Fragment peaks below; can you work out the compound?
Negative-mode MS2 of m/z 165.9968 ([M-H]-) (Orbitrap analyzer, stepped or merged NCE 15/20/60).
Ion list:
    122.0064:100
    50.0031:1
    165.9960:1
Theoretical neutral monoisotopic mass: 167.0041
Parent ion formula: C7H4NO2S-
Key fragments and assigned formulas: 122.0064 C6H4NS-
Fragment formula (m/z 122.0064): C6H4NS-
Characteristic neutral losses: CO2 (carbon dioxide) to 122.0064
Suggest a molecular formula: C7H5NO2S
What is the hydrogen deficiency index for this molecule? 6
Substructures: carboxylic acid, nitrile, thiophene
Q: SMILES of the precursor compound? C(C#N)c1ccsc1C(=O)O
